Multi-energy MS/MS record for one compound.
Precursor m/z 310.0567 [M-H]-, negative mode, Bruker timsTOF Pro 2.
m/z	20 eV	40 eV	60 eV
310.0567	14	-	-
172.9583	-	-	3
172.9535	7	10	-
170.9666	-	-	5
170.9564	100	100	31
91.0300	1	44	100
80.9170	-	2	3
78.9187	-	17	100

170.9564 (C5H4BrN2-) dominates at low energy and 91.0300 (C5H3N2-) at high energy.
1. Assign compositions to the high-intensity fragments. 170.9564 C5H4BrN2-, 91.0300 C5H3N2-, 78.9187 Br-
2. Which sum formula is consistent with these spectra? C13H18BrN3O
3. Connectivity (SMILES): CC1(C)CCCC1NC(=O)Nc1ccncc1Br
